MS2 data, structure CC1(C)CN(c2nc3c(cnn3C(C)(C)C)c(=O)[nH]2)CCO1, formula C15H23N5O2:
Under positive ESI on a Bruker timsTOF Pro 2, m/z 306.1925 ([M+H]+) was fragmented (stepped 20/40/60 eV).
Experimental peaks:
Major [over 30%]	250.132 [C11H16N5O2+]
Moderate [5 to 30%]	135.031 [C5H3N4O+],178.073 [C7H8N5O+],306.193 [C15H24N5O2+]
Minor [up to 5%]	110.035,136.019,161.047 [C7H5N4O+],190.073 [C8H8N5O+]
CCS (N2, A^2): 175.5
